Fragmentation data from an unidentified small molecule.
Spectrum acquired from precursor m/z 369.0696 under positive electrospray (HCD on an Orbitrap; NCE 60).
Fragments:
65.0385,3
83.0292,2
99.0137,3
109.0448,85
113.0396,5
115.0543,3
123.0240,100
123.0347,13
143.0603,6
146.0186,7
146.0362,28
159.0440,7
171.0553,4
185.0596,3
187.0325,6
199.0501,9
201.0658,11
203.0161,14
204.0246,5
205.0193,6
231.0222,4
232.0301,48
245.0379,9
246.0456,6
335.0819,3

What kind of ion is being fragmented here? [M+H]+. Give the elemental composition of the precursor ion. C19H14FN2O3S+. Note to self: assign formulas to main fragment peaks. 245.0379 C12H9N2O2S+; 232.0301 C11H8N2O2S+; 201.0658 C11H9N2O2+; 123.0240 C7H4FO+; 109.0448 C7H6F+. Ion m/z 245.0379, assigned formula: C12H9N2O2S+. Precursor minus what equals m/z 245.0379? C7H5FO. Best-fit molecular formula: C19H13FN2O3S. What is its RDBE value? 14. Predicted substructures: ketone; thioether; benzene ring; aryl fluoride. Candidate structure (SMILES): O=C(CSc1ccc(-c2ccc3c(c2)OCO3)nn1)c1ccc(F)cc1.
